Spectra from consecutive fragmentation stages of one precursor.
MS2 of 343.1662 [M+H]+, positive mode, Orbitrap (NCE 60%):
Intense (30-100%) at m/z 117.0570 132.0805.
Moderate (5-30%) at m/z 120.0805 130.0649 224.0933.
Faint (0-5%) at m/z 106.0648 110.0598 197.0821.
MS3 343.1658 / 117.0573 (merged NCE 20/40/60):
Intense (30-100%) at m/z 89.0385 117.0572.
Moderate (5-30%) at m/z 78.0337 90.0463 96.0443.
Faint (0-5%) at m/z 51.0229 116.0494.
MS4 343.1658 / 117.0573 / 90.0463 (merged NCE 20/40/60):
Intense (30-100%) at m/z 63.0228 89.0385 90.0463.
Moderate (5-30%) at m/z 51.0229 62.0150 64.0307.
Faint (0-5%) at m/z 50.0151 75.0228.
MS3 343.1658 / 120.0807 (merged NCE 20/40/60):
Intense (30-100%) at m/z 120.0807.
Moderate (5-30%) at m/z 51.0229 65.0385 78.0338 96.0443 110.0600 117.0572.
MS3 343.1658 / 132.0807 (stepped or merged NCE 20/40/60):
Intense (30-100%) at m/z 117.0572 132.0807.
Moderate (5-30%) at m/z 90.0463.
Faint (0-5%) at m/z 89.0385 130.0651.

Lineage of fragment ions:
C20H19N6+, minus C12H12N5 gives C8H7N+, minus CHN gives C7H6+
C20H19N6+, minus C12H9N5 gives C8H10N+
C20H19N6+, minus C11H9N5 gives C9H10N+
Formula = C20H18N6
Smiles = c1ccc(-n2ncc3c(N4CCC(c5ccccn5)C4)ncnc32)cc1
Name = 2-(1-{1-phenyl-1H-pyrazolo[3,4-d]pyrimidin-4-yl}pyrrolidin-3-yl)pyridine
